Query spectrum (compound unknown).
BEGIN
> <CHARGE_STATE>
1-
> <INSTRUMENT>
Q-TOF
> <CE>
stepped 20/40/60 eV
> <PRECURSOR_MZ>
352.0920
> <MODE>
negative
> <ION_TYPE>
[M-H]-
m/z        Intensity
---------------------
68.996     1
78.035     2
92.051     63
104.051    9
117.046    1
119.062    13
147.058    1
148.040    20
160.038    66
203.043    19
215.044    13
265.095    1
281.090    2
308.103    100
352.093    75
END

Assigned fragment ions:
308.103 C15H13F3N3O-, 215.044 C9H6F3N2O-, 203.043 C8H6F3N2O-, 160.038 C7H5F3N-, 148.040 C8H6NO2-
Determine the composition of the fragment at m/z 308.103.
C15H13F3N3O-
Neutral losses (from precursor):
CO2 (carbon dioxide) to 308.103
What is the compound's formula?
C16H14F3N3O3
Index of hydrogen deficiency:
10
Functional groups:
carboxylic acid; amide; pyridine; trifluoromethyl
SMILES:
C(=O)(NC(Cc1ccncc1)C(=O)O)c1ccc(C(F)(F)F)nc1C
